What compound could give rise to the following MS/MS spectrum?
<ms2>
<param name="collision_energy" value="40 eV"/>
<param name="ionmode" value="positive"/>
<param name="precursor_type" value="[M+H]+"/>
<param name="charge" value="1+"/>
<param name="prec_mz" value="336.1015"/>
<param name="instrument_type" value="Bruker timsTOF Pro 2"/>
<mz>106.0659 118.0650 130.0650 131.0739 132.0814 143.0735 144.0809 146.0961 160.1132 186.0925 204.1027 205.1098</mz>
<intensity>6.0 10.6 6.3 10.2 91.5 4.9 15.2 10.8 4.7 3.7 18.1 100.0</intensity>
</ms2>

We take [M+H]+, so the intact neutral weighs 336.1015 - 1.0073 = 335.0942 Da.
formula_candidates=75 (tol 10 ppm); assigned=C15H17N3O4S; error=+0.7 ppm; rdbe=9
How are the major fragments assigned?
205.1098 C12H15NO2+, loss of C3H3N2O2S
204.1027 C12H14NO2+, loss of C3H4N2O2S
146.0961 C10H12N+, loss of C5H6N2O4S
144.0809 C10H10N+, loss of C5H8N2O4S
132.0814 C9H10N+, loss of C6H8N2O4S
131.0739 C9H9N+, loss of C6H9N2O4S
130.0650 C9H8N+, loss of C6H10N2O4S
118.0650 C8H8N+, loss of C7H10N2O4S
106.0659 C7H8N+, loss of C8H10N2O4S
Confirmed: O=C(O)CCC1Cc2ccccc2N(S(=O)(=O)c2c[nH]cn2)C1 (C15H17N3O4S).
